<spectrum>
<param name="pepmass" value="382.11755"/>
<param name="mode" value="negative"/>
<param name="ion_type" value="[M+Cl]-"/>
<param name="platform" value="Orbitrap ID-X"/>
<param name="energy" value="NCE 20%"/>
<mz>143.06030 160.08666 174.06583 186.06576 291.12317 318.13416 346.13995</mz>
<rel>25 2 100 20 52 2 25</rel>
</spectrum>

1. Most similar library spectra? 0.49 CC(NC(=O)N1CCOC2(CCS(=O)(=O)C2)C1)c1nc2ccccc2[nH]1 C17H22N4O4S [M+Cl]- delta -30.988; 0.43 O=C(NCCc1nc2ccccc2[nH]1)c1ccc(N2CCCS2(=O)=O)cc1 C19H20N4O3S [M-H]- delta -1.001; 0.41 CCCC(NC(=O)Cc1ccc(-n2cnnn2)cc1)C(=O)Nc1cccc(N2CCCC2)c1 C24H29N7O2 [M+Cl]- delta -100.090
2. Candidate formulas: C17H21N3O5 (+0.1 ppm), C13H25F3NO4P (+2.4 ppm), C12H24F3N3O3S (-2.6 ppm), C18H17N7O (-3.8 ppm); 29 CHNOPSFCl formulas within 5 ppm
3. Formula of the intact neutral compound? C18H17N7O
4. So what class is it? Benzenoids > Benzene and substituted derivatives > Phenylacetamides
5. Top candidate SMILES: O=C(NCCc1nc2ccccc2[nH]1)C(c1ccccc1)n1cnnn1
